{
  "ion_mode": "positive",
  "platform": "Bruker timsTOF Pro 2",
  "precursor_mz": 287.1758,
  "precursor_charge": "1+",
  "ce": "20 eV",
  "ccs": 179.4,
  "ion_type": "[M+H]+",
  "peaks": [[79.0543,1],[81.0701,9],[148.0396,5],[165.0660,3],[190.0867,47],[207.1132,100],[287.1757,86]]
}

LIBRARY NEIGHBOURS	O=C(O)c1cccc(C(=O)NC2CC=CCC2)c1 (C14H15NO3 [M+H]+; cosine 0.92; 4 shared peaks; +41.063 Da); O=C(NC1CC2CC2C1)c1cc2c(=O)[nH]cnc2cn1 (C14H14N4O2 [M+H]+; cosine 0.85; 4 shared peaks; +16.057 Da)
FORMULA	C17H22N2O2
FRAGMENTS	207.1132 C11H15N2O2+; 190.0867 C11H12NO2+; 81.0701 C6H9+
SMILES	C(=O)(NCCC)c1cccc(C(=O)NC2CC=CCC2)c1
